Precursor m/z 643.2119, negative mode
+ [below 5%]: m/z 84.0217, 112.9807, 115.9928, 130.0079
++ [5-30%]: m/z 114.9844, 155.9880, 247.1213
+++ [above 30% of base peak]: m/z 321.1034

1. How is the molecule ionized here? [2M-H]-
2. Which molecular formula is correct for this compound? C14H18N4O3S
3. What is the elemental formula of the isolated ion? C28H35N8O6S2-
4. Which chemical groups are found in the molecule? amide, thioether, benzene ring
5. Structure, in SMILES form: CC(C)Oc1ccc(CNC(=O)CSc2n[nH]c(=O)[nH]2)cc1
6. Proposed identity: 2-[(5-oxo-4,5-dihydro-1H-1,2,4-triazol-3-yl)sulfanyl]-N-{[4-(propan-2-yloxy)phenyl]methyl}acetamide
7. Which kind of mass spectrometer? Bruker timsTOF Pro 2
8. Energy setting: stepped 20/40/60 eV
9. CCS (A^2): 238.5
